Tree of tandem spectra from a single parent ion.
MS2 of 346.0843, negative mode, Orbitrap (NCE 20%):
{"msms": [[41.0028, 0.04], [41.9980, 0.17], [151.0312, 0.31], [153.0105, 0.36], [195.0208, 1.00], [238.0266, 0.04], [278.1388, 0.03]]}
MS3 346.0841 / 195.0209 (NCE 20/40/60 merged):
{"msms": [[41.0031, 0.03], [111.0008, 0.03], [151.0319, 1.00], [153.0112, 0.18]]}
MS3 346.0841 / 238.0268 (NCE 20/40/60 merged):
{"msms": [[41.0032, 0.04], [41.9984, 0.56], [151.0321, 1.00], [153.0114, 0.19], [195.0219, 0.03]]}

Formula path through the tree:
C18H17ClNO4-, minus C8H9NO2 gives C10H8ClO2-
C18H17ClNO4-, minus C7H8O gives C11H9ClNO3-
1. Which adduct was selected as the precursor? [M-H]-
2. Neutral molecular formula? C18H18ClNO4
3. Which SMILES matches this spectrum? O=C(O)CC(CNC(=O)OCc1ccccc1)c1ccc(Cl)cc1
